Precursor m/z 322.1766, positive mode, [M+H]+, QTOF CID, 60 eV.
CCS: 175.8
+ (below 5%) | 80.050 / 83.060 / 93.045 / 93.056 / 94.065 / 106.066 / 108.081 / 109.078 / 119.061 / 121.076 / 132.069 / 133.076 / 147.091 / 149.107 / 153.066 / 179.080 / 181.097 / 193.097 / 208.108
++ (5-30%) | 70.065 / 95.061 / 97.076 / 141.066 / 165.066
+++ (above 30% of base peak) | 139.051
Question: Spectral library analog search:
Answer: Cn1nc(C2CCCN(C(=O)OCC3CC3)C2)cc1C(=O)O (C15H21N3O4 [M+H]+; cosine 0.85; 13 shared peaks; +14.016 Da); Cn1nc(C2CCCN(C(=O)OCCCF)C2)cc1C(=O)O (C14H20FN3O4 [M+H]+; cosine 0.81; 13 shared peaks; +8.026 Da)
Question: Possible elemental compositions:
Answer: C16H29ClFNS (0.0 ppm), C16H23N3O4 (+1.5 ppm), C11H24ClN7O2 (+4.1 ppm), C16H23F4NO (-7.0 ppm); 26 CHNOPSFCl formulas within 10 ppm
Question: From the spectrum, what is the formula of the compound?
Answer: C16H23N3O4
Question: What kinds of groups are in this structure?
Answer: carboxylic acid; carbamate; piperidine; pyrazole
Question: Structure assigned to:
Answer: 3-{1-[(cyclopentyloxy)carbonyl]piperidin-3-yl}-1-methyl-1H-pyrazole-5-carboxylic acid
Question: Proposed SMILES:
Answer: Cn1nc(C2CCCN(C(=O)OC3CCCC3)C2)cc1C(=O)O
